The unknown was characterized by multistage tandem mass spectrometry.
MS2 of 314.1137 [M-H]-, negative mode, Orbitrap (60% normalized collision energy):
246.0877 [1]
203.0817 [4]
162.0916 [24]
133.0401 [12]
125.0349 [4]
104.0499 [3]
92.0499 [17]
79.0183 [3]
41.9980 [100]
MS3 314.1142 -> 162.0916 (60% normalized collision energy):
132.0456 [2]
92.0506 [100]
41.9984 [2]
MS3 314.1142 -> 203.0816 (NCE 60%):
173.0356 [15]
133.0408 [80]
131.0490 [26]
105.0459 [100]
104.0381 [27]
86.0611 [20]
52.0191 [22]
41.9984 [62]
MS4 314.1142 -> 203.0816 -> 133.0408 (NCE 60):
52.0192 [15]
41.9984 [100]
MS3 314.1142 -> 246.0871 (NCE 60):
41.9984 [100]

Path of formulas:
C16H16N3O4- -(C6H4N2O3)-> C10H12NO-
C16H16N3O4- -(C5H5NO2)-> C11H11N2O2- -(C4H6O)-> C7H5N2O-
C16H16N3O4- -(C4H4O)-> C12H12N3O3-
Question: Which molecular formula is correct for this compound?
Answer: C16H17N3O4
Question: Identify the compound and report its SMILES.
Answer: CCCC(=O)Nc1ccc(C(=O)NNC(=O)c2ccco2)cc1
Question: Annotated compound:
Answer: N-(4-{[2-(2-furoyl)hydrazino]carbonyl}phenyl)butanamide
